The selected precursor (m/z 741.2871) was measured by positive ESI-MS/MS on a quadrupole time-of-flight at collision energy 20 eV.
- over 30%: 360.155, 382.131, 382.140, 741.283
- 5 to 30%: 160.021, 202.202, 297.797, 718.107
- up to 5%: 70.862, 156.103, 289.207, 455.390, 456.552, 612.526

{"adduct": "[2M+Na]+", "formula": "C18H21N3O5", "smiles": "CCc1noc(C2CC(O)CN2C(=O)CCc2cccc3c2OCO3)n1"}
